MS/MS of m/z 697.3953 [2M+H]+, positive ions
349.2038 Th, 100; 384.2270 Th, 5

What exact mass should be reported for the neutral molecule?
348.1950
Neutral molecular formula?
C21H24N4O
Which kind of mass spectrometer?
Bruker timsTOF Pro 2
Collision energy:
20 eV
Collision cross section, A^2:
257.2
